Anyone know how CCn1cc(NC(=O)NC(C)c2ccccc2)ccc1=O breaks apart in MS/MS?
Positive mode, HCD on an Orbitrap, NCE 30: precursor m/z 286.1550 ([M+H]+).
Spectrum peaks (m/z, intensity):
Ion m/z | 105.0698 | 137.0345 | 139.0865 | 165.0657 | 286.1550
Intensity | 0.05 | 0.07 | 0.04 | 1.00 | 0.03
ion | C8H9+ | C6H5N2O2+ | C7H11N2O+ | C8H9N2O2+ | C16H20N3O2+
